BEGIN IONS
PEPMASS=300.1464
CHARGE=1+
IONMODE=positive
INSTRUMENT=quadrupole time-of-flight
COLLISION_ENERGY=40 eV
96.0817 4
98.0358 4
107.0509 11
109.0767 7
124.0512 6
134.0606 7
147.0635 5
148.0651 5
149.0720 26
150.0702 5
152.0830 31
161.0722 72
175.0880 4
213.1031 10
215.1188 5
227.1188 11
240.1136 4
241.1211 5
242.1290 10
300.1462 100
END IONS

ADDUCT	[M+H]+
NEUTRAL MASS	299.1382
PRECURSOR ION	C15H18N5O2+
FRAGMENTS	215.1188 C13H15N2O+; 213.1031 C13H13N2O+; 161.0722 C9H9N2O+; 152.0830 C7H10N3O+; 149.0720 C8H9N2O+; 148.0651 C8H8N2O+; 134.0606 C8H8NO+; 124.0512 C5H6N3O+
FORMULA	C15H17N5O2
RDBE	10
GROUPS	aniline nitrogen, benzene ring, piperidine
SMILES	Cc1ccc2oc(N3CCC(c4nc(=O)[nH][nH]4)CC3)nc2c1
